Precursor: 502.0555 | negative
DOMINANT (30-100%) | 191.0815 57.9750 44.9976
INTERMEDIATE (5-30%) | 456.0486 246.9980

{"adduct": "[M+HCOO]-", "candidate_formulas": "C18H17F2N3O5S2 (-1.0 ppm), C13H22Cl2FNO11 (+4.2 ppm), C15H19Cl2F2N5O3S (+4.2 ppm); 173 CHNOPSFCl formulas within 5 ppm", "formula": "C18H17F2N3O5S2", "precursor_ion": "C19H18F2N3O7S2-", "neutral_losses": "CH2O2 (formic acid from the adduct) to 456.0486", "groups": "alcohol; methoxy; sulfonamide; benzene ring; aryl fluoride", "smiles": "c1(F)cc(CO)c(F)cc1S(=O)(=O)N(Cc1ccc(OC)cc1OC)c1ncns1", "instrument": "Orbitrap ID-X", "collision_energy": "stepped or merged NCE 15/20/60"}
